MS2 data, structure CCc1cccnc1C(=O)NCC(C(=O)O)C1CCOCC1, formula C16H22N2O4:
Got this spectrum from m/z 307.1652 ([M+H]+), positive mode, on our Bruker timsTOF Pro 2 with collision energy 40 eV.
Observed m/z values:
strong (>30%): 95.049 [C6H7O+] 106.065 [C7H8N+] 134.060 [C8H8NO+]
medium (5-30%): 67.054 [C5H7+] 77.038 [C6H5+] 79.054 [C6H7+] 93.069 [C7H9+] 97.064 [C6H9O+] 163.087 [C9H11N2O+]
weak (<5%): 78.033 [C5H4N+] 81.069 [C6H9+] 91.054 [C7H7+] 139.076 [C8H11O2+]
Ion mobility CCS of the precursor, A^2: 172.8
